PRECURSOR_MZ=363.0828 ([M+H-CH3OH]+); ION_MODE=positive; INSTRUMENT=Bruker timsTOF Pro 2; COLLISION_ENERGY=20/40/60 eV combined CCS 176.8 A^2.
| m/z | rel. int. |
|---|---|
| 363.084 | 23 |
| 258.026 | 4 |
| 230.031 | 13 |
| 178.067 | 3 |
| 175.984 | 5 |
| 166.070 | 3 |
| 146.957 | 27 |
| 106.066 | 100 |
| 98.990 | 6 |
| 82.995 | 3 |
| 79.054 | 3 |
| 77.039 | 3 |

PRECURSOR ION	C17H19N2O3S2+
FORMULA	C18H22N2O4S2
RDBE	9
GROUPS	amide, methoxy, sulfonamide, benzene ring, piperidine, thiophene
SMILES	N1(S(=O)(=O)c2cccs2)CCCC(C(=O)Nc2ccc(COC)cc2)C1
